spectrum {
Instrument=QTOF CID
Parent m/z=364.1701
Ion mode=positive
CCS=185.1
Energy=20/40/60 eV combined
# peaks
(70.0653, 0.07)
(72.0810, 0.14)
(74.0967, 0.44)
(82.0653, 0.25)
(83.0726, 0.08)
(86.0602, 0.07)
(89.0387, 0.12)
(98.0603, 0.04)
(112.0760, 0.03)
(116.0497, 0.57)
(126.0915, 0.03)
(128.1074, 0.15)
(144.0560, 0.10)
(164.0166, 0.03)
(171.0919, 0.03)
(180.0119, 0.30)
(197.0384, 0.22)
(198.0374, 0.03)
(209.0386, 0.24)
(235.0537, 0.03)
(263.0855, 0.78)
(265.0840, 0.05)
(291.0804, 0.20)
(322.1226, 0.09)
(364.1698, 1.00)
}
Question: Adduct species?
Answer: [M+H]+
Question: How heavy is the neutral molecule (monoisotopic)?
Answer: 363.1617
Question: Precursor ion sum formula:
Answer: C18H26N3O3S+
Question: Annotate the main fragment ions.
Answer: 263.0855 C13H15N2O2S+, 180.0119 C8H6NO2S+, 116.0497 C8H6N+, 82.0653 C5H8N+, 74.0967 C4H12N+
Question: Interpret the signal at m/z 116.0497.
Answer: C8H6N+
Question: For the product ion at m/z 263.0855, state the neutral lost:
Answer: C5H11NO
Question: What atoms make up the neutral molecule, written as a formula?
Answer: C18H25N3O3S
Question: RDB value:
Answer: 8
Question: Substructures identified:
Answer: amide; nitrile; sulfonamide; benzene ring; piperidine
Question: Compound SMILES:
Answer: Cc1cccc(S(=O)(=O)N2CCC(C(=O)N(C)C(C)C)CC2)c1C#N
